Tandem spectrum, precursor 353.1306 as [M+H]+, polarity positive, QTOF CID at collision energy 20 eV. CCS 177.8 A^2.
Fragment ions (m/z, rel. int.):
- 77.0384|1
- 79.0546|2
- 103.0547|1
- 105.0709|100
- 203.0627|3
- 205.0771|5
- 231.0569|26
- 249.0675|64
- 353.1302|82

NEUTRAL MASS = 352.1223
PRECURSOR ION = C20H18FN2O3+
FRAGMENTS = 249.0675 C12H10FN2O3+, 231.0569 C12H8FN2O2+, 205.0771 C11H10FN2O+
FORMULA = C20H17FN2O3
RDBE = 13
GROUPS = ester, benzene ring, aryl fluoride
NAME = 2-phenylethyl 1-(2-fluorophenyl)-6-methyl-4-oxo-1,4-dihydropyridazine-3-carboxylate
SMILES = Cc1cc(=O)c(C(=O)OCCc2ccccc2)nn1-c1ccccc1F
